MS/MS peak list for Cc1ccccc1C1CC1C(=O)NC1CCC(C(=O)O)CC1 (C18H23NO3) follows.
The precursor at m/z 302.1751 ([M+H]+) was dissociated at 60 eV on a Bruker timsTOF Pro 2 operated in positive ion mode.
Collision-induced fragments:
(77.039,9) = C6H5+
(79.055,28) = C6H7+
(81.071,43) = C6H9+
(84.045,3) = C4H6NO+
(91.055,48) = C7H7+
(103.055,4) = C8H7+
(105.070,20) = C8H9+
(115.055,100) = C9H7+
(116.062,62) = C9H8+
(126.092,4) = C7H12NO+
(128.063,4) = C10H8+
(129.070,12) = C10H9+
(131.086,23) = C10H11+
(141.070,40) = C11H9+
(143.074,9) = C10H9N+
(144.058,100) = C10H8O+
